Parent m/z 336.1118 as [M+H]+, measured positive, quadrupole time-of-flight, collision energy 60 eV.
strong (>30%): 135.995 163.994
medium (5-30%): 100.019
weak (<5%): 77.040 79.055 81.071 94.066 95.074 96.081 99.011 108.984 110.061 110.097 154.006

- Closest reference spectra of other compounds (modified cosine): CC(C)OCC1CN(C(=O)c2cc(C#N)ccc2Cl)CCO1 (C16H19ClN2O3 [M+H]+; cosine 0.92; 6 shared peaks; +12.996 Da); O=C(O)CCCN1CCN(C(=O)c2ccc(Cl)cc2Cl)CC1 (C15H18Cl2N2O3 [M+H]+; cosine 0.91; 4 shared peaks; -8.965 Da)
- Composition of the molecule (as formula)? C16H18ClN3O3
- Formula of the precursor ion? C16H19ClN3O3+
- Peak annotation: 135.995 C7H3ClN+, 100.019 C7H2N+
- Proposed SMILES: CNC(=O)CC1(O)CCCN(C(=O)c2cc(C#N)ccc2Cl)C1
- What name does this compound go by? 2-[1-(2-chloro-5-cyanobenzoyl)-3-hydroxypiperidin-3-yl]-N-methylacetamide
